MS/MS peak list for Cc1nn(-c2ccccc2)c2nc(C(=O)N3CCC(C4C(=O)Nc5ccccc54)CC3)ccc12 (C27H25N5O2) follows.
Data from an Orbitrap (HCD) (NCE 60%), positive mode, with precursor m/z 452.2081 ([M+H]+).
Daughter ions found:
82.0650:2 95.0491:4 105.0446:2 145.0761:2 167.0604:27 181.0761:17 193.0635:12 199.1229:2 208.0870:2 226.0976:100
